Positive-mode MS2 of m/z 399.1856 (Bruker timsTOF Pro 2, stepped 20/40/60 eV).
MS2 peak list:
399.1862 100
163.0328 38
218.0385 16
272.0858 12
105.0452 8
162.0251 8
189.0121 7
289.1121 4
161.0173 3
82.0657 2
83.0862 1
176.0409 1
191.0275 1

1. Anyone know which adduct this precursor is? [M+H]+
2. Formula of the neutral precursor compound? C21H26N4O2S
3. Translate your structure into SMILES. O=C(CC1CCCC1)NC1CCN(C(=O)c2cnc(-c3ccncc3)s2)CC1
